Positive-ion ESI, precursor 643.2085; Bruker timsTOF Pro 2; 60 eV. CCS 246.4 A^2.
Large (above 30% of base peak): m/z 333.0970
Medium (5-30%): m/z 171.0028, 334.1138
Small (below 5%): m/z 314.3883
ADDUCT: [2M+Na]+
FORMULA: C15H19ClN2O3
FRAGMENTS: 333.0970 C15H19ClN2NaO3+
